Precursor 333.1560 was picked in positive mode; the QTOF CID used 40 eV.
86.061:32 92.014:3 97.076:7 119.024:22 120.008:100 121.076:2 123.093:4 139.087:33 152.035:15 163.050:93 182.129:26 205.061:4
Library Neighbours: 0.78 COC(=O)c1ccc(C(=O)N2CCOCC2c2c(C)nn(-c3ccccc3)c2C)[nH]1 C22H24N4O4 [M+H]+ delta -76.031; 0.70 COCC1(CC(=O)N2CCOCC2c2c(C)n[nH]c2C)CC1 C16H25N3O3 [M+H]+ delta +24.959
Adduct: [M+H]+
Candidate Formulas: C16H20N4O4 (+0.8 ppm), C9H17F5N8 (-2.7 ppm), C16H21ClN6 (-8.7 ppm), C12H16N10O2 (+8.9 ppm); 49 CHNOPSFCl formulas within 10 ppm
Formula: C16H20N4O4
Fragments: 182.129 C9H16N3O+, 163.050 C8H7N2O2+, 152.035 C7H6NO3+, 139.087 C7H11N2O+, 120.008 C6H2NO2+, 119.024 C6H3N2O+, 97.076 C5H9N2+, 86.061 C4H8NO+
Smiles: COC(=O)c1ccc(C(=O)N2CCOCC2c2c(C)n[nH]c2C)[nH]1
